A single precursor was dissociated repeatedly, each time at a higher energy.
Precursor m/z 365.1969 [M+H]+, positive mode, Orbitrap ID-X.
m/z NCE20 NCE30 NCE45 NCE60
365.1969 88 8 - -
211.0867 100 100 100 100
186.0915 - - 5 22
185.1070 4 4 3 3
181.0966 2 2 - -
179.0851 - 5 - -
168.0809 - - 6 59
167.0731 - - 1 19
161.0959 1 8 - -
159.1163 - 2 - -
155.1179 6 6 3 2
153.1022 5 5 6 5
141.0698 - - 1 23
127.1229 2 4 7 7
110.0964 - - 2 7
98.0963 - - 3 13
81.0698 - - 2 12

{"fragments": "211.0867 C13H11N2O+, 168.0809 C12H10N+, 167.0731 C12H9N+, 98.0963 C6H12N+, 81.0698 C6H9+", "formula": "C21H24N4O2", "smiles": "Cc1nc(NC(=O)N2CC(=O)NC3CCCCC32)ccc1-c1ccccc1"}
